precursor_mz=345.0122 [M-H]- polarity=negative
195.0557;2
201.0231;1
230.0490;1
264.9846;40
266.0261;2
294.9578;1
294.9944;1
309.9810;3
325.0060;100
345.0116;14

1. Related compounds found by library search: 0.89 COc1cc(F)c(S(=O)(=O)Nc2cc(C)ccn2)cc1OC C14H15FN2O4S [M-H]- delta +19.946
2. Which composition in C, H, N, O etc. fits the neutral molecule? C13H12ClFN2O4S
3. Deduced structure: COc1cc(F)c(S(=O)(=O)Nc2ncccc2Cl)cc1OC
4. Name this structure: N-(3-chloropyridin-2-yl)-2-fluoro-4,5-dimethoxybenzene-1-sulfonamide
5. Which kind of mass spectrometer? Bruker timsTOF Pro 2
6. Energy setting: 20 eV
7. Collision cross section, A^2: 271.8
